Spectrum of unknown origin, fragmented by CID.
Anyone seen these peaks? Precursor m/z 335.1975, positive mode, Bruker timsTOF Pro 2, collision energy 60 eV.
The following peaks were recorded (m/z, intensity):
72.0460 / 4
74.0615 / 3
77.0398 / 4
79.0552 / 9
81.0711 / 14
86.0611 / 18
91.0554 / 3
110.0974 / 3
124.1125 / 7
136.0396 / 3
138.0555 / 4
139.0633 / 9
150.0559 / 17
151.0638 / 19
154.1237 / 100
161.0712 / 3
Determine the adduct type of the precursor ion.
[M+H]+
Elemental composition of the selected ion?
C18H27N2O4+
Composition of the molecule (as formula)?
C18H26N2O4
Groups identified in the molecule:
amide; methoxy; tertiary amine; benzene ring; morpholine
2D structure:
COc1ccc(OC)c(NC(=O)CN2CCOC3CCCCC32)c1
